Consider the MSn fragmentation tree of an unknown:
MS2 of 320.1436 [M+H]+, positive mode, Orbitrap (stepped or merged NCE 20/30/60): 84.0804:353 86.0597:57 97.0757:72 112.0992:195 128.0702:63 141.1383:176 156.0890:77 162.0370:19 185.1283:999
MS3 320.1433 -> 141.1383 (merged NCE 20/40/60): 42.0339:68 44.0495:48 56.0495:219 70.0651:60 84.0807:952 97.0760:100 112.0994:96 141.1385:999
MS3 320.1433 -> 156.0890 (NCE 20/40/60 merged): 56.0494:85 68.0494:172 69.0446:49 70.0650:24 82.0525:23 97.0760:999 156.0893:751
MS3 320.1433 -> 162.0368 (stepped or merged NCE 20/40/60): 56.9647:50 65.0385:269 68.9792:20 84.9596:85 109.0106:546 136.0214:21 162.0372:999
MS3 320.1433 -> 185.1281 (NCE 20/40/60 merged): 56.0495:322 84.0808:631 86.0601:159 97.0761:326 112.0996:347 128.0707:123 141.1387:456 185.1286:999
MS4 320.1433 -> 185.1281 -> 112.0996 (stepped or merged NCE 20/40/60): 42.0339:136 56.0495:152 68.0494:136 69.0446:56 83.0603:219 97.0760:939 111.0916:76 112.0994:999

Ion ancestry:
C16H22N3O2S+ -(C8H5NO2S)-> C8H17N2+
C16H22N3O2S+ -(C9H10NS)-> C7H12N2O2+
C16H22N3O2S+ -(C7H14N2O2)-> C9H8NS+
C16H22N3O2S+ -(C7H5NS)-> C9H17N2O2+ -(C3H5O2)-> C6H12N2+
MolecularFormula: C16H21N3O2S. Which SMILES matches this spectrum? CC(c1nc2ccccc2s1)N1CCN(CCC(=O)O)CC1.
